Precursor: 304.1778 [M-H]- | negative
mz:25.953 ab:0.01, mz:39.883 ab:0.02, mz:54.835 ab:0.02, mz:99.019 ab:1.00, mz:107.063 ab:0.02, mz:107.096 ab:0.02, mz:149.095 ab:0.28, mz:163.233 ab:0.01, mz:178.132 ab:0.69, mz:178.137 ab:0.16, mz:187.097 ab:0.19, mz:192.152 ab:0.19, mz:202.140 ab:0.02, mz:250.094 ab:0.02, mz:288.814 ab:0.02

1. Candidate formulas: C15H23N5O2 (-0.3 ppm), C15H31NOS2 (+1.2 ppm), C10H23F4N5O (+3.9 ppm); 10 CHNOPSFCl formulas within 10 ppm
2. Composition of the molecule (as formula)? C15H23N5O2
3. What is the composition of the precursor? C15H22N5O2-
4. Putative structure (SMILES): c1(C(C)C)cc(NCCN2C(=O)CNC2=O)nc(C(C)C)n1
5. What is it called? 3-(2-{[2,6-bis(propan-2-yl)pyrimidin-4-yl]amino}ethyl)imidazolidine-2,4-dione
6. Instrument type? Bruker timsTOF Pro 2
7. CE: 60 eV
8. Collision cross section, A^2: 198.1
